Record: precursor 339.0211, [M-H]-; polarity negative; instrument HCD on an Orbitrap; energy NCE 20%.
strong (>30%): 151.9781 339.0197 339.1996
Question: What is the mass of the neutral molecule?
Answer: 340.0285
Question: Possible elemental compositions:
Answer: C14H13ClN2O4S (-0.2 ppm), C9H16ClF2O7P (-1.9 ppm), C8H8F3N6O4P (-3.8 ppm), C17H12ClF3S (-4.9 ppm); 71 CHNOPSFCl formulas within 5 ppm
Question: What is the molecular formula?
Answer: C14H13ClN2O4S
Question: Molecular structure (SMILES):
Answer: O=C(O)CC(NS(=O)(=O)c1cccnc1)c1cccc(Cl)c1
